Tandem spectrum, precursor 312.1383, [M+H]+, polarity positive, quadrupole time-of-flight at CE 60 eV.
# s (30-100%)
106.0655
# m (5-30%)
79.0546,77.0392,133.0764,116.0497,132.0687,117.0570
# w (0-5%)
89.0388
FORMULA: C14H21N3O3S
FRAGMENTS: 133.0764 C8H9N2+, 132.0687 C8H8N2+, 117.0570 C8H7N+, 116.0497 C8H6N+, 106.0655 C7H8N+, 89.0388 C7H5+, 79.0546 C6H7+, 77.0392 C6H5+
GROUPS: amide, aniline nitrogen, sulfonamide, benzene ring
NAME: 2-ethyl-N-(1-sulfamoyl-2,3-dihydro-1H-indol-6-yl)butanamide
SMILES: c1cc2c(cc1NC(=O)C(CC)CC)N(S(N)(=O)=O)CC2
